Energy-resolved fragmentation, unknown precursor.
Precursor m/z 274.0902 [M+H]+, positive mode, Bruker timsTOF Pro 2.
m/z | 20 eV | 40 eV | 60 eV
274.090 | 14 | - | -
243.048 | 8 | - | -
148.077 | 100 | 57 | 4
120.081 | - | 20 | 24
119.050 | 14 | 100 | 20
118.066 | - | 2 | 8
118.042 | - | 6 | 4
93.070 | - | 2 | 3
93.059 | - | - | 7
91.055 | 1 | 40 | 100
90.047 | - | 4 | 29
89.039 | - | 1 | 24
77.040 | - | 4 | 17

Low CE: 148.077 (C9H10NO+) most intense. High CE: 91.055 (C7H7+) most intense.
Q: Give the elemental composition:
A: C15H15NO2S
Q: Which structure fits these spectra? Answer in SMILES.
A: c1ccc(O)c(SCc2cccc(C(=O)NC)c2)c1
Q: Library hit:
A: 3-{[(2-hydroxyphenyl)sulfanyl]methyl}-N-methylbenzamide
